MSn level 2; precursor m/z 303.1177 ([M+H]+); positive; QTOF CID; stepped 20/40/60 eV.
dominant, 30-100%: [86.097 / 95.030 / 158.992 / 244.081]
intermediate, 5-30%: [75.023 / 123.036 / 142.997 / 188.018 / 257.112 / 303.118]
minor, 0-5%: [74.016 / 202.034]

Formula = C13H19FN2O3S
Smiles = CNC(=O)C(CC(C)C)NS(=O)(=O)c1ccc(F)cc1
Name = 2-(4-fluorobenzenesulfonamido)-N,4-dimethylpentanamide
